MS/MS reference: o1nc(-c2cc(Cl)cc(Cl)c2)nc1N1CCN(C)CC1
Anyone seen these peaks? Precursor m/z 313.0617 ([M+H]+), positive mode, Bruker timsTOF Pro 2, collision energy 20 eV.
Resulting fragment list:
82.065 2 C5H8N+
84.068 3 C4H8N2+
85.076 3 C4H9N2+
97.076 2 C5H9N2+
98.084 7 C5H10N2+
99.092 16 C5H11N2+
127.087 100
212.962 9 C8H3Cl2N2O+
256.005 3 C10H8Cl2N3O+
270.056 2
313.063 40 C13H15Cl2N4O+
Collision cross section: 183.7
